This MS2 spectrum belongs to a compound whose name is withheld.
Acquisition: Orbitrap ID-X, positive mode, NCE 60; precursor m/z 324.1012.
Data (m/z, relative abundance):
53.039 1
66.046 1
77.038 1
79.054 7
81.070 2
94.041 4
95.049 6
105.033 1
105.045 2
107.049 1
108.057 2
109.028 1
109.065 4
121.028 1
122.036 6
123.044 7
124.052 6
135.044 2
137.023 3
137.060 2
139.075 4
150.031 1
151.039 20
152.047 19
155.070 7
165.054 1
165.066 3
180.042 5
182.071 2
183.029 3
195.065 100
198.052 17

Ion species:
[M+H]+
Give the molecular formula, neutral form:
C14H17N3O4S
What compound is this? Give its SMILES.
CCc1nnc(NC(=O)c2cc(OC)c(OC)cc2OC)s1
